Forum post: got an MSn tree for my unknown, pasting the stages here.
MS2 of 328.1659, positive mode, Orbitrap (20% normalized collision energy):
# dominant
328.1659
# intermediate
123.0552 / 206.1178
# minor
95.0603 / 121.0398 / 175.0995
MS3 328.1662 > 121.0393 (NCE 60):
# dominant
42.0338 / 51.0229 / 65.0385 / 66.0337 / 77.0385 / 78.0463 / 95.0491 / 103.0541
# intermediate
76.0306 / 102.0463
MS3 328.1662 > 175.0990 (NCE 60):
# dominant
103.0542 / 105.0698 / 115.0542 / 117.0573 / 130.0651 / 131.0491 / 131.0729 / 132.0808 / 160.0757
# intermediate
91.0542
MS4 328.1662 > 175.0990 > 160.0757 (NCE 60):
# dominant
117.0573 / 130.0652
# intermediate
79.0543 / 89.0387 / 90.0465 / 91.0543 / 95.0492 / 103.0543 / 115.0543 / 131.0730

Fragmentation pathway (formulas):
C18H22N3O3+ -(C12H17NO2)-> C6H5N2O+
C18H22N3O3+ -(C7H9N2O2)-> C11H13NO+ -(CH3)-> C10H10NO+
Precursor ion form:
[M+H]+
Formula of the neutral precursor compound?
C18H21N3O3
Annotation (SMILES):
COc1cc2c(cc1OC)CCN(C(=O)c1ccnnc1C)CC2
